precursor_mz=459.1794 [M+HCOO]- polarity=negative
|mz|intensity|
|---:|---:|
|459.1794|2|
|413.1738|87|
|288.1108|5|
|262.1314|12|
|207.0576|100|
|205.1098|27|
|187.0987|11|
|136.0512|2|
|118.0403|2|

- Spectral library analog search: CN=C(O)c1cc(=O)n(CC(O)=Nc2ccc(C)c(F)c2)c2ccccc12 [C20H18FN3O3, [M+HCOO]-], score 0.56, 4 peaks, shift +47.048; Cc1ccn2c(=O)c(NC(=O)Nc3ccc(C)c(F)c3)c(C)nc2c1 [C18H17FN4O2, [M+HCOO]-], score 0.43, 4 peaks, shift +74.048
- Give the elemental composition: C20H23FN6O3
- What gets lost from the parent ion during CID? CH2O2 (formic acid from the adduct) to 413.1738
- Suggested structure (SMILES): NC(=O)c1cccnc1N1CCN(C(=O)CNC(=O)NCc2ccc(F)cc2)CC1
- Instrument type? Bruker timsTOF Pro 2
- Collision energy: 20/40/60 eV combined
- Collision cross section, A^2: 199.6
